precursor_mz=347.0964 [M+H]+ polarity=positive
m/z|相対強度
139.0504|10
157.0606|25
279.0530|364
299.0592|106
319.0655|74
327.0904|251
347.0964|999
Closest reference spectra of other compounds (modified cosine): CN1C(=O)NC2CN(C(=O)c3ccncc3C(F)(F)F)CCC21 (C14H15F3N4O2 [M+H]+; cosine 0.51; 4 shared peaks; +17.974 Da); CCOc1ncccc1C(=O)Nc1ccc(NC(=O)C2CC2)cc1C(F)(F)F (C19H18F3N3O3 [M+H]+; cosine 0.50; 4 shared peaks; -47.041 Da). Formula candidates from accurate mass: C13H13F3N4O4 (+0.7 ppm), C18H16ClFN2O2 (+2.0 ppm), C16H21ClFO3P (-2.8 ppm); 50 CHNOPSFCl formulas within 5 ppm. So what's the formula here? C13H13F3N4O4. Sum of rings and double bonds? 8. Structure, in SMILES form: CCOC(=O)c1cnn(-c2nc(OC)cc(OC)n2)c1C(F)(F)F. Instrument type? Orbitrap ID-X. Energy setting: NCE 20%.
